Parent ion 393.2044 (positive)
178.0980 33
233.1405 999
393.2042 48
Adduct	[M+H]+
Formula	C21H24N6O2
Groups	amide, tertiary amine, benzene ring, piperazine, pyrazole
Smiles	Cc1ccccc1-c1noc(CN2CCN(C(=O)c3cc(C4CC4)[nH]n3)CC2)n1
Instrument	Bruker timsTOF Pro 2
Collision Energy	20 eV
Ccs	194.8
